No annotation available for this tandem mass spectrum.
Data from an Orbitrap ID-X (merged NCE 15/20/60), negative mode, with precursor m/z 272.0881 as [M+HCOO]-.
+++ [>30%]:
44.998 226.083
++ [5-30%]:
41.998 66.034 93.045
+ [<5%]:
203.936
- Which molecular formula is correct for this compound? C9H13N3O4
- Structure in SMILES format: Nc1ccn(C2CC(O)C(CO)O2)c(=O)n1
